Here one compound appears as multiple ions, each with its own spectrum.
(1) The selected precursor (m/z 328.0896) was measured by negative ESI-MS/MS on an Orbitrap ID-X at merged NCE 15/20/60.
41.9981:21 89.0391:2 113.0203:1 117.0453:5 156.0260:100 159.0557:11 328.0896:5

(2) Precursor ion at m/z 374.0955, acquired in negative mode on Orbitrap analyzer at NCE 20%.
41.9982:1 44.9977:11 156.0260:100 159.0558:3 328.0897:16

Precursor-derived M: 329.0969 from 328.0896 as [M-H]-; 329.0973 from 374.0955 as [M+HCOO]-.
FORMULA: C17H13F2N3O2
FRAGMENTS: from the [M-H]- precursor, 159.0557 C9H7N2O-; 117.0453 C7H5N2-; 41.9981 CNO-
SMILES: O=C(NCCc1nnc(-c2ccccc2)o1)c1ccc(F)c(F)c1
